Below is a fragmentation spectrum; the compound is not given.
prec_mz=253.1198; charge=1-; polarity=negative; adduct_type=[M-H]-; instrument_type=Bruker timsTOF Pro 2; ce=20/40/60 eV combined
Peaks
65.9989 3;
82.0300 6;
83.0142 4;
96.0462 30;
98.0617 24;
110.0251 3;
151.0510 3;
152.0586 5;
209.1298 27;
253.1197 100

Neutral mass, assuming [M-H]-: 253.1198 + 1.0073 = 254.1271 Da.
Tolerance 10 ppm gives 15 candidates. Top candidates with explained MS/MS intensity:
C12H18N2O4 +1.7 ppm, 100%
C10H20F2N2OS +2.5 ppm, 57%
C9H19FN2O5 -2.8 ppm, 77%
C7H19ClN6O2 +5.0 ppm, 51%
C10H15FN6O -8.1 ppm, 68%
Chosen: C12H18N2O4. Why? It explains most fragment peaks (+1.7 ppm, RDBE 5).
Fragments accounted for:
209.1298 C11H17N2O2-, loss of carbon dioxide (CO2)
152.0586 C7H8N2O2-, loss of C5H9O2
98.0617 C5H8NO-, loss of C7H9NO3
96.0462 C5H6NO-, loss of C7H11NO3
82.0300 C4H4NO-, loss of C8H13NO3
Our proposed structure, CCC(C)C(NC(=O)c1c(C)noc1C)C(=O)O, matches the formula C12H18N2O4.
Note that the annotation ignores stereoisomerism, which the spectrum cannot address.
